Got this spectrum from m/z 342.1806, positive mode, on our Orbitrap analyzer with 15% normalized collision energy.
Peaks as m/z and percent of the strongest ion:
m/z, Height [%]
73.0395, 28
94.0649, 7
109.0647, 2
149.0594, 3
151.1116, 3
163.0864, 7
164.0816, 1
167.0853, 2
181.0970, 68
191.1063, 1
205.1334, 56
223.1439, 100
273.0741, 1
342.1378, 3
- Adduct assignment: [M+H]+
- Mass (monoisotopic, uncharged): 341.1739
- Any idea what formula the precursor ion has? C19H24N3O3+
- Write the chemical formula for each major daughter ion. 223.1439 C12H19N2O2+, 205.1334 C12H17N2O+, 181.0970 C9H13N2O2+, 163.0864 C9H11N2O+, 73.0395 C2H5N2O+
- formula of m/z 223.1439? C12H19N2O2+
- Neutral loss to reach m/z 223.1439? C7H5NO
- Write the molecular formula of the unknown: C19H23N3O3
- What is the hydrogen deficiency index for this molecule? 10
- Key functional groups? amide, urea, benzene ring
- Deduced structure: Cc1ccc(C(C)C)c(OCC(=O)NNC(=O)Nc2ccccc2)c1
- What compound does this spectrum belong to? 2-[(2-isopropyl-5-methylphenoxy)acetyl]-N-phenylhydrazinecarboxamide
